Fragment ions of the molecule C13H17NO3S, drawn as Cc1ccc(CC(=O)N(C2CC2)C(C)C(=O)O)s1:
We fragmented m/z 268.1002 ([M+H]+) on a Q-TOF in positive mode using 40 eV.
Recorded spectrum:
77.0383:2 78.0463:5 84.0809:39 111.0267:100 130.0862:5
Ion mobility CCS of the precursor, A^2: 158.9
